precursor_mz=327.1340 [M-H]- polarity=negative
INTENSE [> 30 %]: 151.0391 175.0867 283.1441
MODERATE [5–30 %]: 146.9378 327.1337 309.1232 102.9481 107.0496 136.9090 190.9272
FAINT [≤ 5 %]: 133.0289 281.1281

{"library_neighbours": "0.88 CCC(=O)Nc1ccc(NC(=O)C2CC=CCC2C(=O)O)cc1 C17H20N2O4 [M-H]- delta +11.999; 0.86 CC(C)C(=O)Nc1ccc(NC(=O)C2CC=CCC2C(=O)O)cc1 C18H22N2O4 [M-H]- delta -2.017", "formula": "C18H20N2O4", "smiles": "O=C(O)C1CC=CCC1C(=O)Nc1ccc(N2CCCC2=O)cc1", "instrument": "Orbitrap ID-X", "collision_energy": "NCE 30"}
